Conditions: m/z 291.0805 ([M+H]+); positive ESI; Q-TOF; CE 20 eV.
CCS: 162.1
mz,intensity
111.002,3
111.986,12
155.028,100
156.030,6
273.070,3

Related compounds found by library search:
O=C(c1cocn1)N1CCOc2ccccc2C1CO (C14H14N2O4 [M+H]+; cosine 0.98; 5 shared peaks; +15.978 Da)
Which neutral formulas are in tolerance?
C12H8F2N6O (+1.6 ppm), C14H14N2O3S (+2.4 ppm), C11H18ClF3OS (+4.6 ppm), C6H10F4N6O3 (-6.3 ppm), C16H15ClO3 (+7.8 ppm); 52 CHNOPSFCl formulas within 10 ppm
From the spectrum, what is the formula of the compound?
C14H14N2O3S
Exercise: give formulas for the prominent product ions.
273.070 C14H13N2O2S+; 155.028 C6H7N2OS+; 111.986 C4H2NOS+
SMILES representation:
O=C(c1cscn1)N1CCOc2ccccc2C1CO
Compound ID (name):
[4-(1,3-thiazole-4-carbonyl)-2,3,4,5-tetrahydro-1,4-benzoxazepin-5-yl]methanol
